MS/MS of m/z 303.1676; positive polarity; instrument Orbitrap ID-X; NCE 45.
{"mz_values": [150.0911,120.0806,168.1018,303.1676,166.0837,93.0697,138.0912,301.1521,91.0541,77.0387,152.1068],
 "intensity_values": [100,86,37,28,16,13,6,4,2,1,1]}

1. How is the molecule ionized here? [M+H]+
2. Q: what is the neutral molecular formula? C15H21F3N2O
3. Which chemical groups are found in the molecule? methoxy; tertiary amine; pyridine; piperidine; trifluoromethyl
4. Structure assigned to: 4-methoxy-3,5-dimethyl-2-{[4-(trifluoromethyl)piperidin-1-yl]methyl}pyridine
5. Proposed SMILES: COc1c(C)cnc(CN2CCC(C(F)(F)F)CC2)c1C
